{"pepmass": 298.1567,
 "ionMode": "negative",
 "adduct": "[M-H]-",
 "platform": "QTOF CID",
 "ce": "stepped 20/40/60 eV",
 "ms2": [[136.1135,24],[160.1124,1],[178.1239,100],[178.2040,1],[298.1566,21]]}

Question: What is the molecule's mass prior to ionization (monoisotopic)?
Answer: 299.1634
Question: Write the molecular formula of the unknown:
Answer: C17H21N3O2
Question: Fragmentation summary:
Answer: 178.1239 C11H16NO-; 136.1135 C9H14N-
Question: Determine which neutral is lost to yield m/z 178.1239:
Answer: C6H4N2O
Question: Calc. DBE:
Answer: 9
Question: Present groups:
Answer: urea, pyridine, piperidine, furan
Question: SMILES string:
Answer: Cc1ccc(C2CC(C)CCN2C(=O)Nc2ccncc2)o1
